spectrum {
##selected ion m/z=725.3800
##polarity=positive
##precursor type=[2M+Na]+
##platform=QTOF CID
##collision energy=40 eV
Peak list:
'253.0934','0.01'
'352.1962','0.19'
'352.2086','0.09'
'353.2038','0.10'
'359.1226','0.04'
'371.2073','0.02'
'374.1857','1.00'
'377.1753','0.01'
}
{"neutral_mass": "351.1947", "formula": "C21H25N3O2"}
